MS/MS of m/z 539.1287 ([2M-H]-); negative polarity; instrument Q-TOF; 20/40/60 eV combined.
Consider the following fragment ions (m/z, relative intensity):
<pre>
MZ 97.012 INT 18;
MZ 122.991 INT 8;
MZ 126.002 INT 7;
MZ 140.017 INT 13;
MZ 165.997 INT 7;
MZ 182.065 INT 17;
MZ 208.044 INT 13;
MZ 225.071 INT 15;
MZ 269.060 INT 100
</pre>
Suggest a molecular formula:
C11H14N2O4S
Formula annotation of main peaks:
269.060 C11H13N2O4S-; 182.065 C9H12NOS-; 97.012 C5H5S-
Structural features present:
carboxylic acid, amide, thiophene
Translate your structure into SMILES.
CCCN(CC(=O)O)C(=O)c1ccc(C(N)=O)s1
